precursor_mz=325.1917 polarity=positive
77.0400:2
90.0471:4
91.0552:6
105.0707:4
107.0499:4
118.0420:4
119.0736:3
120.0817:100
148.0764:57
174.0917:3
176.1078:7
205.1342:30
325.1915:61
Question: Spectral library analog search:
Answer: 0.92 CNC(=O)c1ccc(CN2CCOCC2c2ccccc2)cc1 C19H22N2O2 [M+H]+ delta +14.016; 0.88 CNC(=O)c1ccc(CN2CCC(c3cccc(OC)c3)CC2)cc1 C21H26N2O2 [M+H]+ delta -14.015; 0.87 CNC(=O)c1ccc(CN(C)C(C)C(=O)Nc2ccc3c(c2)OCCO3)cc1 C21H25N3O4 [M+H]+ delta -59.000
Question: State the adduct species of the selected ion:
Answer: [M+H]+
Question: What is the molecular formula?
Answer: C20H24N2O2
Question: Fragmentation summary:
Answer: 205.1342 C12H17N2O+; 176.1078 C11H14NO+; 148.0764 C9H10NO+; 120.0817 C8H10N+; 118.0420 C8H6O+; 107.0499 C7H7O+; 91.0552 C7H7+; 90.0471 C7H6+
Question: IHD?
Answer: 10
Question: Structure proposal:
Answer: CNC(=O)c1ccc(CN2CC(C)OCC2c2ccccc2)cc1
Question: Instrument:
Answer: Bruker timsTOF Pro 2
Question: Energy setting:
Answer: stepped 20/40/60 eV
Question: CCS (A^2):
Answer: 184.4
